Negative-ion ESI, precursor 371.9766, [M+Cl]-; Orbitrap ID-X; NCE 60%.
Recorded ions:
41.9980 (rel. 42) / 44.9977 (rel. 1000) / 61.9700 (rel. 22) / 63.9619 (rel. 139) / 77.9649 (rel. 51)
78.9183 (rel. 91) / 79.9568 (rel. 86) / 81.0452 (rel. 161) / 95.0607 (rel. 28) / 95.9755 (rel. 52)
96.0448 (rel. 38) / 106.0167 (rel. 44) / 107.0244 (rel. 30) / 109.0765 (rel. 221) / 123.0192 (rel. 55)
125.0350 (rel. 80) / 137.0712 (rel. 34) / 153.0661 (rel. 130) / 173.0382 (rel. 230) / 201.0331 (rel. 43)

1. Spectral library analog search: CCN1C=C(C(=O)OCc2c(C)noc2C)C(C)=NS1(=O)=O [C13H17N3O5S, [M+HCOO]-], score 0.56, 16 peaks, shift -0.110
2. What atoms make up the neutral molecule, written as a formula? C13H12BrN3O3
3. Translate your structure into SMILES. O=C(NCCNC(=O)c1ccc(Br)o1)c1cccnc1
4. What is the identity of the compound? N-(2-{[(5-bromofuran-2-yl)carbonyl]amino}ethyl)pyridine-3-carboxamide
